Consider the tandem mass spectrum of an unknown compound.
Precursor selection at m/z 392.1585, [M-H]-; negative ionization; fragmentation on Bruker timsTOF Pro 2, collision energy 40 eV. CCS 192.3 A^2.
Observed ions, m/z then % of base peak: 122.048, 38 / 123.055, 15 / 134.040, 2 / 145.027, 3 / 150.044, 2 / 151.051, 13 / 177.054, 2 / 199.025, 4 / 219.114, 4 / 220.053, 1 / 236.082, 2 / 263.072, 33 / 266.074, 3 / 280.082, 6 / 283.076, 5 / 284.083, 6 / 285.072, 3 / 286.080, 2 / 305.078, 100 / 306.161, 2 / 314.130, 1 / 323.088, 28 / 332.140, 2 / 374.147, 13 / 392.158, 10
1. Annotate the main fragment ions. 374.147 C20H19F3N3O-; 219.114 C12H15N2O2-; 199.025 C9H4F3NO-; 151.051 C7H7N2O2-; 145.027 C7H4F3-; 123.055 C6H7N2O-; 122.048 C6H6N2O-
2. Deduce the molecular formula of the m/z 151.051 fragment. C7H7N2O2-
3. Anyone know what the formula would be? C20H22F3N3O2
4. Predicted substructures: amide, benzene ring, trifluoromethyl
5. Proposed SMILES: Cc1nc(C(=O)N(Cc2ccccc2C(F)(F)F)C2CCCC2)c(=O)[nH]c1C
